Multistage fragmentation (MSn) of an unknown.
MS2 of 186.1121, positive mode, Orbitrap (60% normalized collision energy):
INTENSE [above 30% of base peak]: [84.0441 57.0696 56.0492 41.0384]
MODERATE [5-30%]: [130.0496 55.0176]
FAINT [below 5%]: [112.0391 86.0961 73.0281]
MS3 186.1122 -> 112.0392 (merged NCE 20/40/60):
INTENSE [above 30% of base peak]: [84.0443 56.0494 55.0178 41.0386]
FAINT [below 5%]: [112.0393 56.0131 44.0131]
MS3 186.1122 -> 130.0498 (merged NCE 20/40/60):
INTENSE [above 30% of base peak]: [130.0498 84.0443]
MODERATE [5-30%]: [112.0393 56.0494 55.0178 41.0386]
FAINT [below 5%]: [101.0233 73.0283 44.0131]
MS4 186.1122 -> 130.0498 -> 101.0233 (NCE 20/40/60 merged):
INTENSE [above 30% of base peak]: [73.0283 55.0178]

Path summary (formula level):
C9H16NO3+ -(C4H10O)-> C5H6NO2+
C9H16NO3+ -(C4H8)-> C5H8NO3+ -(CH3N)-> C4H5O3+
Adduct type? [M+H]+
Deduce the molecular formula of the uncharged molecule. C9H15NO3
Tentative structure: CC(C)CN1CC(C(=O)O)CC1=O
